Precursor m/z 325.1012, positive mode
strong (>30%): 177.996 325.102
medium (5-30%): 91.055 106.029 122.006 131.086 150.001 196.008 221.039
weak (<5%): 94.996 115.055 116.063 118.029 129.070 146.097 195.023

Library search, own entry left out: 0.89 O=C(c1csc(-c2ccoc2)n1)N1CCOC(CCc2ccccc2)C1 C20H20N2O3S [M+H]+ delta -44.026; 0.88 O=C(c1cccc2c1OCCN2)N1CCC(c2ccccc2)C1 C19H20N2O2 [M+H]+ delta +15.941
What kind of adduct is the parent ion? [M+H]+
What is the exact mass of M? 324.0932
Formula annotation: C18H16N2O2S
Molecular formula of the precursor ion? C18H17N2O2S+
Characteristic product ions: 91.055 = benzyl/tropylium
Proposed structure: CC1Cc2ccccc2CN1C(=O)c1csc(-c2ccoc2)n1
Instrument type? Bruker timsTOF Pro 2
CE: stepped 20/40/60 eV
Collision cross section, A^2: 175.9
